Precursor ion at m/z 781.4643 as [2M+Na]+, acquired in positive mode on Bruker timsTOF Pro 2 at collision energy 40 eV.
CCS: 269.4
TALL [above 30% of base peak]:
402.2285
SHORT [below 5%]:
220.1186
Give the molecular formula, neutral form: C19H30FN5O2. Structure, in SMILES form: Cn1cc(CN2CC(F)CC2CNC(=O)C2(N3CCOCC3)CCC2)cn1.
